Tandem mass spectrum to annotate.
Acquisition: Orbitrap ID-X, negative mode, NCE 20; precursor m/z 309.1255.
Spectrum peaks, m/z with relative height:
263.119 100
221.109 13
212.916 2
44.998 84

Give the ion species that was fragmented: [M+HCOO]-. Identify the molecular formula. C14H17FN2O2. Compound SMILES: CC(=O)N1CCC(NC(=O)c2ccc(F)cc2)CC1.
